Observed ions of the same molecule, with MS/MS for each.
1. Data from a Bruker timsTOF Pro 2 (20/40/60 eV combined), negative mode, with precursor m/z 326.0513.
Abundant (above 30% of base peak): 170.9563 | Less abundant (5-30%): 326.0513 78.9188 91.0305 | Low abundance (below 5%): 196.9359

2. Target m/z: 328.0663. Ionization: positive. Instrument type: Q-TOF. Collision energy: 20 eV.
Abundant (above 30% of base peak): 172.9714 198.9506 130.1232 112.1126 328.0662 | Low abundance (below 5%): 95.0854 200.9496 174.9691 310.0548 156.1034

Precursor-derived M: 327.0586 from 326.0513 as [M-H]-; 327.0590 from 328.0663 as [M+H]+.
- Determine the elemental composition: C13H18BrN3O2
- Main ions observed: from the [M-H]- precursor, 170.9563 C5H4BrN2-; 91.0305 C5H3N2-; 78.9188 Br-
- Tentative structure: CC(C)(O)CN(C(=O)Nc1ccncc1Br)C1CC1
